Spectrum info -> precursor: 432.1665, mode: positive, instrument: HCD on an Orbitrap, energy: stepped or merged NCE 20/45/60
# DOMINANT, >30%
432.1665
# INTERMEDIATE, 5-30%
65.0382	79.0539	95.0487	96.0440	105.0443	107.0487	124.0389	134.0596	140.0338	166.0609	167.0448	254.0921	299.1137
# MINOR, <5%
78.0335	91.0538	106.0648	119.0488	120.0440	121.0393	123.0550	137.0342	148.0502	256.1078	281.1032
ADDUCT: [M+H]+
FORMULA: C23H21N5O4
FRAGMENTS: 134.0596 C8H8NO+; 107.0487 C7H7O+; 79.0539 C6H7+
SMILES: COc1ccccc1C=NNC(=O)c1cccc(C(=O)NN=Cc2ccccc2OC)n1
